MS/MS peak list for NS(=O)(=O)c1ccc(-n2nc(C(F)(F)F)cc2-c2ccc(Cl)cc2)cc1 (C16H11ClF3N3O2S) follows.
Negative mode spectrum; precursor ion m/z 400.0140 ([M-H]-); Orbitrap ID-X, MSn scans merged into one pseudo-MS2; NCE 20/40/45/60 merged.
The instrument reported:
intense (over 30%): m/z 400.0120 [C16H10ClF3N3O2S-]
moderate (5 to 30%): m/z 68.9952 [CF3-], 139.0298 [C9H3N2-], 159.0360, 179.0422, 266.0478, 267.0556, 296.0382, 316.0442, 336.0504
faint (up to 5%): m/z 245.0086, 269.0275
